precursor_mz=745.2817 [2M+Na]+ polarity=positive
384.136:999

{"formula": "C18H23N3O3S", "precursor_ion": "C36H46N6NaO6S2+", "instrument": "Bruker timsTOF Pro 2", "collision_energy": "60 eV", "ccs": "276.2"}
